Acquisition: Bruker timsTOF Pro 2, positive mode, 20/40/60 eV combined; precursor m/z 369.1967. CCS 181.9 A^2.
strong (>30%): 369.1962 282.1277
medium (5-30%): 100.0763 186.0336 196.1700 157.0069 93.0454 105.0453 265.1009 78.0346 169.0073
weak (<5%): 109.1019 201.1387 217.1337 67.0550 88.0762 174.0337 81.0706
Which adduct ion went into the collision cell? [M+H]+
Which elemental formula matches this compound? C17H28N4O3S
Connectivity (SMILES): NS(=O)(=O)c1cccnc1NCC1(CN2CCOCC2)CCCCC1
